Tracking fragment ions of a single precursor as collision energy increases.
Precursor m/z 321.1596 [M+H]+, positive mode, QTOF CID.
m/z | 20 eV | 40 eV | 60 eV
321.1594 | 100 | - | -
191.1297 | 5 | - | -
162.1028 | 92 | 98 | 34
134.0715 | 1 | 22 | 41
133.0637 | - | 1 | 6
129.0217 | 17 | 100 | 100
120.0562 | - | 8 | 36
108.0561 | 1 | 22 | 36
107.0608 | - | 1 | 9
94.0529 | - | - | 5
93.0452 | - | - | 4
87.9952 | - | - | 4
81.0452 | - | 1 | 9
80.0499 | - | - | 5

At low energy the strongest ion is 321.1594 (C15H22ClN6+), but at high energy 129.0217 (C5H6ClN2+) outgrows it.
1. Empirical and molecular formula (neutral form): C15H21ClN6
2. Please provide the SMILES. CN(Cc1c(Cl)cnn1C)C1CCCN(c2cccnn2)C1
